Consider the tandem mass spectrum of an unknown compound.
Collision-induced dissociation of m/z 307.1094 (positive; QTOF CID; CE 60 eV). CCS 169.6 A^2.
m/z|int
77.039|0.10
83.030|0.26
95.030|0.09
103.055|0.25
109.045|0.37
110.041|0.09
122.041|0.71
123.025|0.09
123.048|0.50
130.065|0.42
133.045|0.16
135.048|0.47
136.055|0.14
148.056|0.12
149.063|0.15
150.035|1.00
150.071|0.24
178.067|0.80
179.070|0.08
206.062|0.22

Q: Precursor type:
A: [M+H]+
Q: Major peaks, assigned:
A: 178.067 C10H9FNO+, 150.035 C8H5FNO+, 135.048 C8H6FN+, 123.048 C7H6FN+, 122.041 C7H5FN+
Q: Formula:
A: C15H15FN2O4
Q: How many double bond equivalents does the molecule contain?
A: 9
Q: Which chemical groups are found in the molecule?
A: carboxylic acid, amide, lactam, benzene ring, aryl fluoride
Q: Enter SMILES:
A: O=C(NC1(C(=O)O)CC1)c1cc(N2CCCC2=O)ccc1F
